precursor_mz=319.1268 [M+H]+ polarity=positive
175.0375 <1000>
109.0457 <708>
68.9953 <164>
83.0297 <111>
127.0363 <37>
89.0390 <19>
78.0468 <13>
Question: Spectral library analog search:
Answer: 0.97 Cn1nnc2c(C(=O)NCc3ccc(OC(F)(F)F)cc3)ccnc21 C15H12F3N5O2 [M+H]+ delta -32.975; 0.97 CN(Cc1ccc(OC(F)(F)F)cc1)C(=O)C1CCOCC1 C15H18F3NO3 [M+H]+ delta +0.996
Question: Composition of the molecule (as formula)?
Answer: C14H17F3N2O3
Question: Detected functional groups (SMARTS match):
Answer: amide, tertiary amine, benzene ring, morpholine, trifluoromethyl
Question: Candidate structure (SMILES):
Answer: CC1OCCN(Cc2ccc(OC(F)(F)F)cc2)C1C(N)=O
Question: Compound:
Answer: (2R,3S)-2-methyl-4-{[4-(trifluoromethoxy)phenyl]methyl}morpholine-3-carboxamide
Question: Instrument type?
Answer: Bruker timsTOF Pro 2
Question: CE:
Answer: 60 eV
Question: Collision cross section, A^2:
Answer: 168.7
